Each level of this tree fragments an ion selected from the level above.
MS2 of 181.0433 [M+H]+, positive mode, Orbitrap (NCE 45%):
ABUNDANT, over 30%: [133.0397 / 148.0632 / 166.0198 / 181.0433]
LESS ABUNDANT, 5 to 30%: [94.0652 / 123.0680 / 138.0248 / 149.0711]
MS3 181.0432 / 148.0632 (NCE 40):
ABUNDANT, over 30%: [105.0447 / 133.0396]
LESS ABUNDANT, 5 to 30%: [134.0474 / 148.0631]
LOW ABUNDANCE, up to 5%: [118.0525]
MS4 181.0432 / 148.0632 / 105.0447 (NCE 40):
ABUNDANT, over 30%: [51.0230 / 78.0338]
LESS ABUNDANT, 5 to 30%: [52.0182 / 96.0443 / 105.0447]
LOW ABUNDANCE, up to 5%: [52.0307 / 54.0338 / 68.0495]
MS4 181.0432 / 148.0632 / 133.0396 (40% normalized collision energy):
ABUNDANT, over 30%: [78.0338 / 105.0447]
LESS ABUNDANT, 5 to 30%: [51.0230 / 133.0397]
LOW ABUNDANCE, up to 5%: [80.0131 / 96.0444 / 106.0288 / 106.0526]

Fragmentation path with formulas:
C8H9N2OS+, minus HS gives C8H8N2O+, minus C2H3O gives C6H5N2+
C8H9N2OS+, minus HS gives C8H8N2O+, minus CH3 gives C7H5N2O+
Formula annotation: C8H8N2OS. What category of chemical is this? Organoheterocyclic compounds / Benzimidazoles. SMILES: COc1ccc2[nH]c(=S)[nH]c2c1.
